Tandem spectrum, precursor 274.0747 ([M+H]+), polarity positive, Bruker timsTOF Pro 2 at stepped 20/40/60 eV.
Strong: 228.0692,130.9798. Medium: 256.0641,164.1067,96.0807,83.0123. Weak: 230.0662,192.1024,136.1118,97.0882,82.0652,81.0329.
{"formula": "C11H15NO5S", "groups": "carboxylic acid, sulfonamide, piperidine, furan", "smiles": "CC1CC(C(=O)O)CN(S(=O)(=O)c2ccoc2)C1", "name": "1-(furan-3-sulfonyl)-5-methylpiperidine-3-carboxylic acid"}
